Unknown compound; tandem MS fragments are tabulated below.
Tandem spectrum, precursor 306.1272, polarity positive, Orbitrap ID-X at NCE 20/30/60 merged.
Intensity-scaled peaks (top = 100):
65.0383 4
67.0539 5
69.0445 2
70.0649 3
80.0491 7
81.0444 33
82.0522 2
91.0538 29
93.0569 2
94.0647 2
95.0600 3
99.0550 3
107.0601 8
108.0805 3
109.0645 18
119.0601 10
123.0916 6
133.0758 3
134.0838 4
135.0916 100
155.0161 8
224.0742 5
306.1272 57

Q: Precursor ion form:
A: [M+H]+
Q: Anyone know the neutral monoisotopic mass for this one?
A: 305.1198
Q: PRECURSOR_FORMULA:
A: C15H20N3O2S+
Q: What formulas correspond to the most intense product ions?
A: 155.0161 C7H7O2S+; 135.0916 C8H11N2+; 119.0601 C7H7N2+; 91.0538 C7H7+; 81.0444 C4H5N2+
Q: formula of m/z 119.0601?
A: C7H7N2+
Q: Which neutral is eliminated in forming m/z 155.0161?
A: C8H13N3
Q: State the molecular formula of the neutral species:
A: C15H19N3O2S
Q: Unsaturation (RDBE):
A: 8
Q: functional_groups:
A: sulfonamide; benzene ring; piperidine; pyrazole
Q: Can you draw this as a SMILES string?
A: Cc1cccc(S(=O)(=O)N2CCCCC2c2ccn[nH]2)c1
